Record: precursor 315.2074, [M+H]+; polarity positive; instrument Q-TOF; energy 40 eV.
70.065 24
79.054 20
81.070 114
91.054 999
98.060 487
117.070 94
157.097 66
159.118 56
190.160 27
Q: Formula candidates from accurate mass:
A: C11H28ClFN6O (+1.3 ppm), C16H27FN2O3 (-1.4 ppm), C19H26N2O2 (+2.2 ppm), C9H24F2N8O2 (+3.5 ppm), C12H23FN8O (+7.1 ppm); 18 CHNOPSFCl formulas within 10 ppm
Q: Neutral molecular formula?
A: C19H26N2O2
Q: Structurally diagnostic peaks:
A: 91.054 = benzyl/tropylium
Q: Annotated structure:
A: C1(=O)CCCC(C(=O)N(C)C2CCCCC2c2ccccc2)N1
